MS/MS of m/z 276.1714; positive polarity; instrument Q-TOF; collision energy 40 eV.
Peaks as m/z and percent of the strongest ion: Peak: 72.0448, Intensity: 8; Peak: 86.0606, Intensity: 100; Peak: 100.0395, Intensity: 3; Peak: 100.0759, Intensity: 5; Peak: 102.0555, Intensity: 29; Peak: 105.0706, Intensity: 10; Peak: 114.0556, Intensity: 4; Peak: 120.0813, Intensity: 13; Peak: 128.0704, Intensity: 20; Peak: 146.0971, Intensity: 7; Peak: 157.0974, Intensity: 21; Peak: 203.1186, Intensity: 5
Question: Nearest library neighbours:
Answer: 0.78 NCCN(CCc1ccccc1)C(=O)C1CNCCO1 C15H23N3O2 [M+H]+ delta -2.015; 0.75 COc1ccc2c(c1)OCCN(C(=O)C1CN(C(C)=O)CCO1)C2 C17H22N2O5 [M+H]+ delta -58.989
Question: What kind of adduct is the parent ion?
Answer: [M+H]+
Question: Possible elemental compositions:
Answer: C15H21N3O2 (+2.7 ppm), C14H26ClNO2 (-3.9 ppm), C10H22ClN7 (+5.8 ppm), C10H21F4N3O (+7.4 ppm), C12H25N3O2S (-9.5 ppm); 9 CHNOPSFCl formulas within 10 ppm
Question: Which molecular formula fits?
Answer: C15H21N3O2
Question: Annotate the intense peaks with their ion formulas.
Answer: 157.0974 C7H13N2O2+; 146.0971 C10H12N+; 128.0704 C6H10NO2+; 120.0813 C8H10N+; 105.0706 C8H9+; 102.0555 C4H8NO2+; 86.0606 C4H8NO+; 72.0448 C3H6NO+
Question: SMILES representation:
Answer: O=C(C1CNCCO1)N1CCNCC1c1ccccc1
